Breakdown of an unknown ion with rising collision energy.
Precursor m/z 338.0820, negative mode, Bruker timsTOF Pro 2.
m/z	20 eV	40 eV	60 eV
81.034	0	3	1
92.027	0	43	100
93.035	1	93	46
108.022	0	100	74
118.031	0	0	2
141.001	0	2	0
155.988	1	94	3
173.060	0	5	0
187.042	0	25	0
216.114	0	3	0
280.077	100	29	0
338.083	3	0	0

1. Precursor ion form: [M-H]-
2. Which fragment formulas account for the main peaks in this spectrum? 280.077 C12H14N3O3S-; 93.035 C6H5O-
3. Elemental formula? C14H17N3O5S
4. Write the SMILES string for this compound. C(=O)(O)COc1ccc(S(=O)(=O)Nc2ccn(C(C)C)n2)cc1
